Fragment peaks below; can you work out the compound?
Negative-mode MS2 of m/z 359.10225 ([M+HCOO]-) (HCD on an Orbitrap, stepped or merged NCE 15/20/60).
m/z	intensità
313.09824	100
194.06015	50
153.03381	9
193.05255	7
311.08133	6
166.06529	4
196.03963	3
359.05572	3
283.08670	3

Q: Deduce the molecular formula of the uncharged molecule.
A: C20H14N2O2
Q: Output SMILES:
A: O=C(Nc1ccccc1)c1ccc2noc(-c3ccccc3)c2c1
